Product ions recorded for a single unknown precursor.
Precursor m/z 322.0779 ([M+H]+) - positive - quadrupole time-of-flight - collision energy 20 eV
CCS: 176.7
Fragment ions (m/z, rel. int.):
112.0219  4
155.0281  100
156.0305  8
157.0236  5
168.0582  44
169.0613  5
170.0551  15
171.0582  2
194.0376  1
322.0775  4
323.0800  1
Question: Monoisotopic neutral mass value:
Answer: 321.0703
Question: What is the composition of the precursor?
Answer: C15H17ClN3OS+
Question: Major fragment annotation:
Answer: 168.0582 C9H11ClN+; 155.0281 C6H7N2OS+; 112.0219 C5H6NS+
Question: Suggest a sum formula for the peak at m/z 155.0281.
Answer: C6H7N2OS+
Question: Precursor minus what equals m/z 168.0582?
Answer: C6H6N2OS
Question: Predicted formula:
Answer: C15H16ClN3OS
Question: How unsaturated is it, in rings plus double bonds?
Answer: 9
Question: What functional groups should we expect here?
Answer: urea; benzene ring; thiazole; aryl chloride
Question: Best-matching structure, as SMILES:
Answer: O=C(NCCc1nccs1)N1CCc2cc(Cl)ccc2C1
